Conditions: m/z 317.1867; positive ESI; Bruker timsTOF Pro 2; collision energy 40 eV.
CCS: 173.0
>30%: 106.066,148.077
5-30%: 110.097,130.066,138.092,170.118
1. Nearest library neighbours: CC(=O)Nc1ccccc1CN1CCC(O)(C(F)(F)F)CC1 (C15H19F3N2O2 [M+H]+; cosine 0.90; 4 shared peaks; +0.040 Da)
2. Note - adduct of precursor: [M+H]+
3. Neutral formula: C18H24N2O3
4. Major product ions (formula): 170.118 C9H16NO2+; 148.077 C9H10NO+; 138.092 C8H12NO+; 110.097 C7H12N+; 106.066 C7H8N+
5. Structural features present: ester; amide; methoxy; tertiary amine; benzene ring; pyrrolidine
6. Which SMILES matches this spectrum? COC(=O)C12CCCC1CN(Cc1ccccc1NC(C)=O)C2
